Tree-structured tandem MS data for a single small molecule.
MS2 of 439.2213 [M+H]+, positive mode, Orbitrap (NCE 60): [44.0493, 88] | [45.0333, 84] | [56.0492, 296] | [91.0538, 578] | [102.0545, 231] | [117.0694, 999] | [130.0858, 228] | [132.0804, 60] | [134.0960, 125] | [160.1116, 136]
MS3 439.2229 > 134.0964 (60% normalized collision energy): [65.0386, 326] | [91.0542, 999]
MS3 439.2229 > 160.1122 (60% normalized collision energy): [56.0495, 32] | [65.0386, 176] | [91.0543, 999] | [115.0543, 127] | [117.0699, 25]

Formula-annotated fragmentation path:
C25H31N2O5+ -(C16H19NO5)-> C9H12N+
C25H31N2O5+ -(C14H17NO5)-> C11H14N+
1. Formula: C25H30N2O5
2. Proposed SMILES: CCOC(=O)C(CCc1ccccc1)NC(C)C(=O)N1Cc2ccccc2CC1C(=O)O
3. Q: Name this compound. quinapril
